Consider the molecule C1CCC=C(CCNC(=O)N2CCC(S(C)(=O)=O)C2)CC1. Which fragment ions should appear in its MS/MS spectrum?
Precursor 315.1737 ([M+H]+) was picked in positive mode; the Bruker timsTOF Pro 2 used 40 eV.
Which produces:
<mz>69.0341 70.0652 81.0013 81.0705 96.0449 133.0321 150.0590 176.0380</mz>
<intensity>2 4 5 6 7 16 22 100</intensity>
Ion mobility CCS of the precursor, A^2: 171.9
